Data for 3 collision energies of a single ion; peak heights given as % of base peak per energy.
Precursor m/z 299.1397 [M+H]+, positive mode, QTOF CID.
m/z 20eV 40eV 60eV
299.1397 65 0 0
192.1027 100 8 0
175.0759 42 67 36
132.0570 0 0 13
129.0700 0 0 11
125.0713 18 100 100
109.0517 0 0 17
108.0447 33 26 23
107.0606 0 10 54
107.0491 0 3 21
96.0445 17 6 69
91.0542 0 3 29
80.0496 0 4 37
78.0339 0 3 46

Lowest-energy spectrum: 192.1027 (C11H14NO2+) on top. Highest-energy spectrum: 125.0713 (C6H9N2O+) on top.
1. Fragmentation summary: 192.1027 C11H14NO2+, 175.0759 C11H11O2+, 132.0570 C9H8O+, 129.0700 C10H9+, 125.0713 C6H9N2O+, 109.0517 C6H7NO+, 108.0447 C6H6NO+, 107.0606 C6H7N2+
2. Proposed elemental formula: C17H18N2O3
3. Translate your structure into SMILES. O=C(NCc1ccc(O)nc1)c1ccc2c(c1O)CCCC2
